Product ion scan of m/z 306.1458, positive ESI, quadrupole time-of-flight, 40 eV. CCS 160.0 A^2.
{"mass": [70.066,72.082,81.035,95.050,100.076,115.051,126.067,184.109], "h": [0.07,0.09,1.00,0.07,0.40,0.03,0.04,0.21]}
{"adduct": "[M+H]+", "formula": "C15H19N3O4", "fragments": "184.109 C8H14N3O2+; 100.076 C5H10NO+; 81.035 C5H5O+; 72.082 C4H10N+; 70.066 C4H8N+", "smiles": "Cc1noc(C2CN(C(=O)CCc3ccco3)CC(C)O2)n1"}
